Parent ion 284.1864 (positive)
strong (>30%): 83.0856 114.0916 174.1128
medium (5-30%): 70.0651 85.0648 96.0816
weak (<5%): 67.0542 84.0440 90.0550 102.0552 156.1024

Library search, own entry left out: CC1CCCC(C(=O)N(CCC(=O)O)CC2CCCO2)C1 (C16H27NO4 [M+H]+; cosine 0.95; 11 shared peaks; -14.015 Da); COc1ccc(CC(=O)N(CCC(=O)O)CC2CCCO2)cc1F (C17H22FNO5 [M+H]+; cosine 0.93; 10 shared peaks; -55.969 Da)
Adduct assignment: [M+H]+
Candidate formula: C15H25NO4
Which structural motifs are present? carboxylic acid; amide
Putative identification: 3-{1-cyclohexyl-N-[(oxolan-2-yl)methyl]formamido}propanoic acid
Predicted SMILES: O=C(O)CCN(CC1CCCO1)C(=O)C1CCCCC1
Instrument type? Bruker timsTOF Pro 2
Which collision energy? 40 eV
CCS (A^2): 166.8
